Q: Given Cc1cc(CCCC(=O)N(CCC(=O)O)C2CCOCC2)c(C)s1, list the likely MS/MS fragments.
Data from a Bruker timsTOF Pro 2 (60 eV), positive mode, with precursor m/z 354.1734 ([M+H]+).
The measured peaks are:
small, below 5%: [84.0467, 92.0627, 98.0614, 110.0190, 119.0852, 120.0927, 123.0269, 137.0419, 147.0283, 181.0707]
medium, 5-30%: [77.0394, 91.0553, 97.0118, 124.0364, 148.0359, 153.0729, 163.0577]
large, above 30% of base peak: [111.0267, 125.0428, 139.0582]
